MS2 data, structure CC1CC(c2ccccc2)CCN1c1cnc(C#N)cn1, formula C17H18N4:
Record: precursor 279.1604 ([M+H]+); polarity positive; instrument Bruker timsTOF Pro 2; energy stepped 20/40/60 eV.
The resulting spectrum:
**Strong, >30%** 133.0514 [C6H5N4+], 279.1612 [C17H19N4+], 91.0548 [C7H7+]
**Medium, 5-30%** 106.0405 [C5H4N3+], 117.0702 [C9H9+], 104.0248 [C5H2N3+], 77.0139 [C4HN2+], 115.0548 [C9H7+], 131.0859 [C10H11+], 79.0296 [C4H3N2+], 174.1282 [C12H16N+]
**Weak, <5%** 121.0516 [C5H5N4+], 105.0703 [C8H9+], 159.1173 [C12H15+], 129.0702 [C10H9+], 94.0404 [C4H4N3+], 93.0351
